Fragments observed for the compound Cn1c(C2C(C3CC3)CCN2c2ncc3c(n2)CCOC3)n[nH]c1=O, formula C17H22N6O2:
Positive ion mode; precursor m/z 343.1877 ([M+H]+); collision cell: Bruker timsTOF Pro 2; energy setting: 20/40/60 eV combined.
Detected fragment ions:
80.050 27
122.072 53 C6H8N3+
134.072 249 C7H8N3+
152.083 28 C7H10N3O+
160.087 21 C9H10N3+
164.082 248 C8H10N3O+
172.087 25 C10H10N3+
176.082 38 C9H10N3O+
202.098 86 C11H12N3O+
203.105 86 C9H11N6+
214.134 244 C13H16N3+
216.113 22 C12H14N3O+
244.145 999 C14H18N3O+
343.188 726 C17H23N6O2+
Ion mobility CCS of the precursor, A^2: 182.7
